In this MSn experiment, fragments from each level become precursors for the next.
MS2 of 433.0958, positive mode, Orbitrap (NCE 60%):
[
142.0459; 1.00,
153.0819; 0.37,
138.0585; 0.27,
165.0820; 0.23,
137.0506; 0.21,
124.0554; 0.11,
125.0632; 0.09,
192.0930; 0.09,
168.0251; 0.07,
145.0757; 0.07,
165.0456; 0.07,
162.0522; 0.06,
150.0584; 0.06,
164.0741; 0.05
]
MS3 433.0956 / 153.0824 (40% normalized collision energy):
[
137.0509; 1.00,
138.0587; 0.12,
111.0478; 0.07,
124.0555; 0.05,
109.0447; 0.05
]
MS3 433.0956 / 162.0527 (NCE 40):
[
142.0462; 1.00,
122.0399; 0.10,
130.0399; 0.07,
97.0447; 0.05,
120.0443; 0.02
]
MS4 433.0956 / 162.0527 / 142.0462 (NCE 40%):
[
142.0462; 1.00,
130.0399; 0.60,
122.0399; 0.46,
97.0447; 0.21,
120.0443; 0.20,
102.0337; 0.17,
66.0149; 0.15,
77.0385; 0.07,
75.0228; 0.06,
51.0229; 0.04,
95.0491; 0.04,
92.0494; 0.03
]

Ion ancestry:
C17H17F4N4O3S+, minus C9H7F3N2O3S gives C8H10FN2+
C17H17F4N4O3S+, minus C10H10FN3O3S gives C7H7F3N+, minus FH gives C7H6F2N+
adduct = [M+H]+
formula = C17H16F4N4O3S
smiles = S1(=O)(=O)N(C)c2ccc(F)cc2N1CCNC(=O)Nc1ccccc1C(F)(F)F
